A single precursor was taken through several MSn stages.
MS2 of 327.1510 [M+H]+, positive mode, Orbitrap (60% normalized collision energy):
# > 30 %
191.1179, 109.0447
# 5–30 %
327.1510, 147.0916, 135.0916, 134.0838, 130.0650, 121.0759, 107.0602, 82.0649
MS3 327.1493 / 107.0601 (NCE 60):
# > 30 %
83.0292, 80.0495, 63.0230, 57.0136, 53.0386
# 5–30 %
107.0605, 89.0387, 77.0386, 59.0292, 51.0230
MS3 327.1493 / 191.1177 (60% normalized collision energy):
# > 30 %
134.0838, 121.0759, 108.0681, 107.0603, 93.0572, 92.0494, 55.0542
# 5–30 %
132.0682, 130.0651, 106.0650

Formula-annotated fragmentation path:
C19H20FN2O2+, minus C13H13FO2 gives C6H7N2+
C19H20FN2O2+, minus C8H5FO gives C11H15N2O+
formula	C19H19FN2O2
smiles	O=C(Cc1ccc(F)cc1)Nc1ccc(N2CCCCC2=O)cc1
